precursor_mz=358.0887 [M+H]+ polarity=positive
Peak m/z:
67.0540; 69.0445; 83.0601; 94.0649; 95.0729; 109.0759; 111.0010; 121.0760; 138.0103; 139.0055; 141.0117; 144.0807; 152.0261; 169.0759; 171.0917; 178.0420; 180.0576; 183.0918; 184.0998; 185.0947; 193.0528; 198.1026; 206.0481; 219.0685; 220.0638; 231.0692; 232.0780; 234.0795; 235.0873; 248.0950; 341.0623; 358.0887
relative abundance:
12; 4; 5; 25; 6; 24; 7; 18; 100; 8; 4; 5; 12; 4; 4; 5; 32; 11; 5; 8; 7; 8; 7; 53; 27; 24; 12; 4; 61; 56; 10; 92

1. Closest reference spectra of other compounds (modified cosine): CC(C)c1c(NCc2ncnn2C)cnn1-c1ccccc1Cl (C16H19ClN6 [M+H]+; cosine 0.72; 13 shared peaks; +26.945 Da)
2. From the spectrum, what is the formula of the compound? C17H16ClN5S
3. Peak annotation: 248.0950 C13H15ClN3+; 235.0873 C12H14ClN3+; 220.0638 C11H11ClN3+; 219.0685 C12H12ClN2+; 94.0649 C6H8N+
4. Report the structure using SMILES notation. c1cccc(-n2ncc(NCc3nc(C#N)cs3)c2C(C)C)c1Cl
5. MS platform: Orbitrap ID-X
6. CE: merged NCE 20/30/60
